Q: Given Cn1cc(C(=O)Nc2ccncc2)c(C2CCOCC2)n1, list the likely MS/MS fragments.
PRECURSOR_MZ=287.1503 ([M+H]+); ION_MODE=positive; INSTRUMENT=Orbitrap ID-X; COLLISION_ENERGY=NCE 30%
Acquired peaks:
95.0603|3.9%
96.0443|22.4%
106.0650|4.4%
121.0760|2.5%
137.1073|13.6%
147.0915|100.0%
149.0708|11.6%
151.0865|4.8%
165.1022|41.1%
175.0866|11.6%
193.0971|97.6%
287.1502|19.5%
